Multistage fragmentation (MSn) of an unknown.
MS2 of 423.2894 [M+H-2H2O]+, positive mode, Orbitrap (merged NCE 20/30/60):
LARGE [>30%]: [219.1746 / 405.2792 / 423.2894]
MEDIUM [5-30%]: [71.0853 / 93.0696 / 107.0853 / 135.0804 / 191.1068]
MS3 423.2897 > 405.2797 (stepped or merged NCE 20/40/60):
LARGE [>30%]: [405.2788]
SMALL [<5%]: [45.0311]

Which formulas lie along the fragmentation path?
C28H39O3+ -(H2O)-> C28H37O2+
So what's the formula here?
C28H42O5
What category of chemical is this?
Steroids and steroid derivatives / Oxosteroids
Anyone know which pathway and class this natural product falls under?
Terpenoids; Steroids; Ergostane steroids
Structure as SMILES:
CC(C)C(C)C(O)C1CC23CC(=O)C4(O)C(=C2CCC3C1C)C=CC1(O)CC(O)CCC14C
Record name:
3,5,9,23-Tetrahydroxy-18,22-cycloergosta-6,8(14)-dien-11-one
